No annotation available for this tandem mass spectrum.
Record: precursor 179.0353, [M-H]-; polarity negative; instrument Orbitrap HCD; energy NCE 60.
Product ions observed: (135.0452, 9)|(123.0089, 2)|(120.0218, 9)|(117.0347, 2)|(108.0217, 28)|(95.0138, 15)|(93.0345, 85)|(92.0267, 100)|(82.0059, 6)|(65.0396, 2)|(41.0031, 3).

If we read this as [M-H]-, the neutral should be 179.0353 + 1.0073 = 180.0426 Da.
Mass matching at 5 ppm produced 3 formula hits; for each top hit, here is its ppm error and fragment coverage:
C9H8O4 +1.8 ppm, 100%
C7H10F2OS +3.0 ppm, 74%
C6H9FO5 -4.6 ppm, 4%
The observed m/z 108.0217 matches C6H4O2-, which is contained in C9H8O4 and absent from C7H10F2OS.
Formula C9H8O4 matches the most product ion signal (+1.8 ppm, 6 rings plus double bonds).
Interpretation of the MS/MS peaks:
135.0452 C8H7O2-, loss of carbon dioxide (CO2)
120.0218 C7H4O2-, loss of C2H3O2
108.0217 C6H4O2-, loss of C3H3O2
93.0345 C6H5O-, loss of C3H2O3
92.0267 C6H4O-, loss of C3H3O3
Assign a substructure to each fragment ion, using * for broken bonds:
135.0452 *c1cc(C(C)=O)ccc1O
93.0345 *c1ccc(O)c(*)c1
92.0267 *c1ccc(O)c(*)c1
The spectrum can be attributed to 5-Acetylsalicylic acid, C9H8O4, CC(=O)c1ccc(O)c(C(=O)O)c1.
Name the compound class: Carbonyl compounds
